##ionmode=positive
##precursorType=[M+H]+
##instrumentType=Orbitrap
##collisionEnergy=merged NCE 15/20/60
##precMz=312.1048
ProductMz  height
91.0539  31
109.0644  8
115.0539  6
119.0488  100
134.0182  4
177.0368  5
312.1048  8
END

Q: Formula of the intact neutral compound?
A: C18H17NO2S
Q: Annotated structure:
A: Cc1ccccc1C(=O)NCCc1ccc(-c2ccoc2)s1
